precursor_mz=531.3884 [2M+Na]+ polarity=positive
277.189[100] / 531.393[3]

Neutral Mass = 254.1994
Formula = C14H26N2O2
Instrument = Bruker timsTOF Pro 2
Collision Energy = 20 eV
Ccs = 242.8
